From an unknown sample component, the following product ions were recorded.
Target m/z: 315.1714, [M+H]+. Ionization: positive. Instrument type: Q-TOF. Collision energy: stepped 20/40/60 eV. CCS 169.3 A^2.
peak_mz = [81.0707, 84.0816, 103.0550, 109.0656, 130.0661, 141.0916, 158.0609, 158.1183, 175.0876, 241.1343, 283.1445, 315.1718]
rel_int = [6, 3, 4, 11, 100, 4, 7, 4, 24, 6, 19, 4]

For [M+H]+ the neutral molecule weighs 315.1714 - 1.0073 = 314.1641.
At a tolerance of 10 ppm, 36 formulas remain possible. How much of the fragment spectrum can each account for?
C18H22N2O3 +3.4 ppm, 100%
C12H23N6O2P +6.7 ppm, 96%
C11H19FN8O2 +8.4 ppm, 96%
Preferred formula C18H22N2O3 -- +3.4 ppm, RDBE 9, strongest fragment support.
My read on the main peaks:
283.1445 C17H19N2O2+, loss of methanol (CH4O)
175.0876 C10H11N2O+, loss of C8H12O2
158.0609 C10H8NO+, loss of C8H15NO2
130.0661 C9H8N+, loss of C9H15NO3; indolylmethyl (quinolinium)
109.0656 C7H9O+, loss of C11H14N2O2
Candidate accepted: COC(=O)CC1(NC(=O)Cc2c[nH]c3ccccc23)CCCC1, C18H22N2O3.
